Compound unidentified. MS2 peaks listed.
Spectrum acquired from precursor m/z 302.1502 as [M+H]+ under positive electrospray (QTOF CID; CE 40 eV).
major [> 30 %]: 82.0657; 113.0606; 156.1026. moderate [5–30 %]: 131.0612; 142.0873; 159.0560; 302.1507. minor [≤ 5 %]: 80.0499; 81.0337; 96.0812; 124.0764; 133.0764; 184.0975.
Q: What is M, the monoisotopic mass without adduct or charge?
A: 301.1426
Q: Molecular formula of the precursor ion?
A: C16H20N3O3+
Q: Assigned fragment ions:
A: 159.0560 C9H7N2O+; 156.1026 C8H14NO2+; 142.0873 C7H12NO2+; 131.0612 C8H7N2+; 113.0606 C6H9O2+; 96.0812 C6H10N+; 82.0657 C5H8N+; 81.0337 C5H5O+
Q: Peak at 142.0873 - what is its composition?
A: C7H12NO2+
Q: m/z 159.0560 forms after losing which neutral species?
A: C7H13NO2
Q: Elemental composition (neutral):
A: C16H19N3O3
Q: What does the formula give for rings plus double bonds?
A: 9
Q: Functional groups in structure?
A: ester; amide; methoxy; benzene ring; piperidine; imidazole
Q: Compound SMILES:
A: COC(=O)C1CCN(C(=O)Cn2cnc3ccccc32)CC1
